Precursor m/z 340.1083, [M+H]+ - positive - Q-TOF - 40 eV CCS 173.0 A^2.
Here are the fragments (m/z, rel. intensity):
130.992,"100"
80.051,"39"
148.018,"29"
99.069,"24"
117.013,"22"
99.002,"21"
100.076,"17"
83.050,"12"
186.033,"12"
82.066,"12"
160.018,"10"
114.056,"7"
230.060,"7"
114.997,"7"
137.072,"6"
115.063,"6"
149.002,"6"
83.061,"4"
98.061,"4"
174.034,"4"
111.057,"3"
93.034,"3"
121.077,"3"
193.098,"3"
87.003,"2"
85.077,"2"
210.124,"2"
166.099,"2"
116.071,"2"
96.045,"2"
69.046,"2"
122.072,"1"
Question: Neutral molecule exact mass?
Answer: 339.1001
Question: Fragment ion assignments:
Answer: 130.992 C3H3N2O2S+, 100.076 C5H10NO+, 80.051 C5H6N+
Question: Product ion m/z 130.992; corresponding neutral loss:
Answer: C10H15N3O2
Question: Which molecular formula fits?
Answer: C13H17N5O4S
Question: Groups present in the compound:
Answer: sulfonamide, imidazole
Question: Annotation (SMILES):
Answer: O=S(=O)(NCC1CCC(c2nc(C3CC3)no2)O1)c1c[nH]cn1
